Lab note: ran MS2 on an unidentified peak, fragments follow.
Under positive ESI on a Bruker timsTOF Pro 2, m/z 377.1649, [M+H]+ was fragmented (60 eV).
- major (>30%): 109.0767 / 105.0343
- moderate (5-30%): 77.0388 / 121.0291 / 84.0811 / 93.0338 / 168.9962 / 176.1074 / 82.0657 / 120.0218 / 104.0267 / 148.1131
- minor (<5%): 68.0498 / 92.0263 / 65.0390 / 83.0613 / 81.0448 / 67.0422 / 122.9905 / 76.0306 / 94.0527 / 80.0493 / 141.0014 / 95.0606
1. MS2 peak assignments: 168.9962 C7H5O3S+, 109.0767 C6H9N2+, 105.0343 C7H5O+, 84.0811 C5H10N+, 77.0388 C6H5+
2. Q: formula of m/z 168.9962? C7H5O3S+
3. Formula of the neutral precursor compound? C18H24N4O3S
4. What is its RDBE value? 9
5. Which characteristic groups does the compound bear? amide; sulfonamide; benzene ring; piperidine; pyrazole
6. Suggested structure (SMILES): C(CNC(=O)c1cccc(S(=O)(=O)N2CCCCC2)c1)c1ccnn1C
